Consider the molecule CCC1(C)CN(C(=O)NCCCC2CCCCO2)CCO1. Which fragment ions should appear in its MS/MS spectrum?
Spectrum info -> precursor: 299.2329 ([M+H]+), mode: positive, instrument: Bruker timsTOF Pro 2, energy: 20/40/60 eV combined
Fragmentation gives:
67.055:3 69.070:4 70.029:8 70.065:3 74.060:2 87.080:5 88.040:3 109.102:4 112.112:3 127.112:9 128.109:5 130.123:100 152.107:6 156.102:9 170.118:29 299.233:63
